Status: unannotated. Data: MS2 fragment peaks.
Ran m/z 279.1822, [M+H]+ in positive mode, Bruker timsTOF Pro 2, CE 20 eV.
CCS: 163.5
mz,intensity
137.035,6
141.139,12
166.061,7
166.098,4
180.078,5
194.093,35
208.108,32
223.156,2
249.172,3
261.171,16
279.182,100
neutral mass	278.1743
precursor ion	C14H23N4O2+
fragments	261.171 C14H21N4O+, 208.108 C10H14N3O2+, 194.093 C9H12N3O2+, 180.078 C8H10N3O2+, 166.098 C8H12N3O+, 166.061 C7H8N3O2+, 141.139 C8H17N2+, 137.035 C6H5N2O2+
neutral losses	H2O (water) to 261.171
formula	C14H22N4O2
rdbe	6
groups	amide, methoxy, tertiary amine, pyrimidine
smiles	CCC1CN(C)CCCN1C(=O)c1ncc(OC)cn1
name	2-ethyl-1-(5-methoxypyrimidine-2-carbonyl)-4-methyl-1,4-diazepane
